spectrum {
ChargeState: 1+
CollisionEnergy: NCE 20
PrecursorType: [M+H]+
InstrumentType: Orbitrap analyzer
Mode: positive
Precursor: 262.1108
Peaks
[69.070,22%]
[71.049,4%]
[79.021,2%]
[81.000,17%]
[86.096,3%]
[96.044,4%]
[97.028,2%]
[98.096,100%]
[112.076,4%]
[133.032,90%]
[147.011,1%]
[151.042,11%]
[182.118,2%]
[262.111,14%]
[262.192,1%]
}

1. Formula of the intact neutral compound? C11H19NO4S
2. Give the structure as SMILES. N(C(=O)C1(CS(C)(=O)=O)COC1)C1CCCC1
